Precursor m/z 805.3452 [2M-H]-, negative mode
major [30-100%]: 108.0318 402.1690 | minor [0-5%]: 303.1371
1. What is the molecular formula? C21H21N7O2
2. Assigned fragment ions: 402.1690 C21H20N7O2-; 108.0318 C3H2N5-
3. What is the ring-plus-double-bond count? 15
4. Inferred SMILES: CC(Nc1ccc(NC(=O)CCc2nc(-c3nnc[nH]3)no2)cc1)c1ccccc1
5. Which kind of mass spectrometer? Bruker timsTOF Pro 2
6. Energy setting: stepped 20/40/60 eV
7. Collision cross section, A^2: 270.3
